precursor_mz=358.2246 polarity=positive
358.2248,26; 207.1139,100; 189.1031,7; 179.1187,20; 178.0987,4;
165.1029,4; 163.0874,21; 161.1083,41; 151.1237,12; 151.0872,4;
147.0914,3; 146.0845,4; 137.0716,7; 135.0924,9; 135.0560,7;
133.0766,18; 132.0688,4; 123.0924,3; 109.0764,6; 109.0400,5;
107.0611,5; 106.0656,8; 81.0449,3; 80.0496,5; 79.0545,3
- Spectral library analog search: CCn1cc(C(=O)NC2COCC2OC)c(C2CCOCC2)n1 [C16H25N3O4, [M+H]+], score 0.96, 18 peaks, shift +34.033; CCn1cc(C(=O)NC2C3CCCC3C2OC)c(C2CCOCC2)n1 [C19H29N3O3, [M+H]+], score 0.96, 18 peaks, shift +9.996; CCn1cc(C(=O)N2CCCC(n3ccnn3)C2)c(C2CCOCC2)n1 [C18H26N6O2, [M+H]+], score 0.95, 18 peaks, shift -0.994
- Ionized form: [M+H]+
- Neutral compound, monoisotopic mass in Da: 357.2165
- Which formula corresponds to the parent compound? C19H27N5O2
- The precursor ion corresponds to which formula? C19H28N5O2+
- MS2 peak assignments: 207.1139 C11H15N2O2+, 163.0874 C9H11N2O+, 161.1083 C10H13N2+
- Which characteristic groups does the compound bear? amide, pyrrolidine, pyrazole
- Write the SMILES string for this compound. CCn1cc(C(=O)N2CCC(n3cc(C)cn3)C2)c(C2CCOCC2)n1
- Which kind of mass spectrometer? Bruker timsTOF Pro 2
- Energy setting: 20/40/60 eV combined
- Collision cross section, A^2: 185.7
